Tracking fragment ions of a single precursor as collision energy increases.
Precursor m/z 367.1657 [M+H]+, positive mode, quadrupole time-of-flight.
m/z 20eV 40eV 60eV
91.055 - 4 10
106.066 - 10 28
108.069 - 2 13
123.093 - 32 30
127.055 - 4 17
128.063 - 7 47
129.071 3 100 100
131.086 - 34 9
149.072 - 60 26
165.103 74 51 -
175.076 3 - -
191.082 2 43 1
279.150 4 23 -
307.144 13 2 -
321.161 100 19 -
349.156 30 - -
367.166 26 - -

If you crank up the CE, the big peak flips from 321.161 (C20H21N2O2+) to 129.071 (C10H9+).
Q: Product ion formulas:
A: 349.156 C21H21N2O3+; 321.161 C20H21N2O2+; 307.144 C19H19N2O2+; 279.150 C18H19N2O+; 191.082 C10H11N2O2+; 165.103 C9H13N2O+; 149.072 C8H9N2O+; 131.086 C10H11+
Q: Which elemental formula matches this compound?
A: C21H22N2O4
Q: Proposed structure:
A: CC(=O)N(C)c1cccc(NC(=O)CC2(C(=O)O)Cc3ccccc3C2)c1
